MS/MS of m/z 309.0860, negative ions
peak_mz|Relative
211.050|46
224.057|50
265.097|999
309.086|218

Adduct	[M-H]-
Candidate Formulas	C15H13F3N2O2 (+1.2 ppm), C13H24ClO2PS (+3.1 ppm), C11H20FN2O3PS (+5.3 ppm), C17H14N2O4 (-6.7 ppm), C8H18F3N2O5P (+8.8 ppm); 60 CHNOPSFCl formulas within 10 ppm
Formula	C15H13F3N2O2
Precursor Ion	C15H12F3N2O2-
Fragments	265.097 C14H12F3N2-, 224.057 C11H7F3N2-, 211.050 C10H6F3N2-
Groups	carboxylic acid, benzene ring, pyridine, pyrrolidine, trifluoromethyl
Name	1-[7-(trifluoromethyl)quinolin-4-yl]pyrrolidine-3-carboxylic acid
Smiles	O=C(O)C1CCN(c2ccnc3cc(C(F)(F)F)ccc23)C1
Instrument	Bruker timsTOF Pro 2
Collision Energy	20 eV
Ccs	172.0
